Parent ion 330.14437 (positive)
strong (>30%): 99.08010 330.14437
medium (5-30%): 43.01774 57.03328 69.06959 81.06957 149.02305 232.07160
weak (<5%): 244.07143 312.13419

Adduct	[M+H]+
Candidate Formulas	C13H23F3NO3P (+1.0 ppm), C12H20ClN7O2 (+1.2 ppm), C17H19N3O4 (-1.4 ppm), C11H28N3O2PS2 (+3.2 ppm), C11H25Cl2N5O2 (-4.4 ppm); 24 CHNOPSFCl formulas within 5 ppm
Formula	C17H19N3O4
Fragments	232.07160 C11H10N3O3+, 149.02305 C8H5O3+, 99.08010 C6H11O+, 81.06957 C6H9+, 69.06959 C5H9+
Groups	amide; benzene ring; pyrazole
Smiles	O=C(Nc1cnn(CC2CCOCC2)c1)c1ccc2c(c1)OCO2
Instrument	Orbitrap ID-X
Collision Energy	NCE 30
